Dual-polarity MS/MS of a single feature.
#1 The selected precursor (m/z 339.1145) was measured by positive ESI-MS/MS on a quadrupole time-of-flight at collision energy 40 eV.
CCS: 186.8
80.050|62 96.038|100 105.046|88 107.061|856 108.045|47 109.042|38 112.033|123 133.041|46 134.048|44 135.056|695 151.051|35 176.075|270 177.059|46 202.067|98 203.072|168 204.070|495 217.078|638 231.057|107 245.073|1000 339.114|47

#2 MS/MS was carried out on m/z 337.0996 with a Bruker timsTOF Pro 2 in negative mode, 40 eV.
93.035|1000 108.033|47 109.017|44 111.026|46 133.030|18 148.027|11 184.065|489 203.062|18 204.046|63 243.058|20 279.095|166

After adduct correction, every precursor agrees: 338.1072 from 339.1145 as [M+H]+; 338.1069 from 337.0996 as [M-H]-.
Empirical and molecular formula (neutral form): C19H15FN2O3
What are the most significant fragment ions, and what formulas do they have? from the [M-H]- precursor, 184.065 C11H8N2O-; 111.026 C6H4FO-; 108.033 C5H4N2O-
Which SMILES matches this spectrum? O=C(COc1ccccc1)Nc1ccc(Oc2ccc(F)cc2)nc1
